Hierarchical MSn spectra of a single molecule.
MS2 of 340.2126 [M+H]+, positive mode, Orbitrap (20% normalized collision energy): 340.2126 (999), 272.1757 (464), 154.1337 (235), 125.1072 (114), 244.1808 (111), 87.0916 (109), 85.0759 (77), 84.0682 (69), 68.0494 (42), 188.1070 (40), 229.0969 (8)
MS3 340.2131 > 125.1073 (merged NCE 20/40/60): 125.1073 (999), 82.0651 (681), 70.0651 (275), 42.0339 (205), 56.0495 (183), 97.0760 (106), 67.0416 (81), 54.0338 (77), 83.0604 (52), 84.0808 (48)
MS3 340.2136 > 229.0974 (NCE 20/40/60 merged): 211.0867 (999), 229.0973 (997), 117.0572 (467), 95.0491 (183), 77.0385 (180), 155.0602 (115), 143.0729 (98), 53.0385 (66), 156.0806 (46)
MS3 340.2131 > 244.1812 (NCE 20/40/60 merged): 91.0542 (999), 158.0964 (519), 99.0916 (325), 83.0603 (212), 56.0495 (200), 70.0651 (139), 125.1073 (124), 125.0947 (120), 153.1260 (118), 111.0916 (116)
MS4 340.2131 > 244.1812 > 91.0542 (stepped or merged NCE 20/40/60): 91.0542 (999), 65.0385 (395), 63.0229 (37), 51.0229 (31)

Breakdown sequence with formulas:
C19H26N5O+ -(C12H13N3O)-> C7H13N2+
C19H26N5O+ -(C4H4N2O)-> C15H22N3+ -(C8H15N3)-> C7H7+
FORMULA: C19H25N5O
SMILES: O=C(C(c1ccccc1)n1cccn1)N1CCC(N2CCNCC2)C1
